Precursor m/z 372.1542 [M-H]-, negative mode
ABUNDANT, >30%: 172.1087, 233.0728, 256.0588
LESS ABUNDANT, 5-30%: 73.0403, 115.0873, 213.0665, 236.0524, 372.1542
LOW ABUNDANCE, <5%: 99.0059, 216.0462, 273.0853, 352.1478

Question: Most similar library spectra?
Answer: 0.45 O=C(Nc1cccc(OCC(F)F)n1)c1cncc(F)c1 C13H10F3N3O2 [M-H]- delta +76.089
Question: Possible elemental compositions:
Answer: C17H22F3N3O3 (+0.4 ppm), C15H24F5N3S (+1.0 ppm), C14H23N5O7 (+4.6 ppm); 39 CHNOPSFCl formulas within 5 ppm
Question: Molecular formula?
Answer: C17H22F3N3O3
Question: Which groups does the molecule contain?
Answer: amide, imide, secondary amine, urea, benzene ring, trifluoromethyl
Question: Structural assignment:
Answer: FC(F)(F)C1Oc2ccccc2CC1NCC(=O)NC(=O)NC(C)(C)C
Question: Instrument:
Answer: Orbitrap ID-X
Question: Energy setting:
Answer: NCE 20%
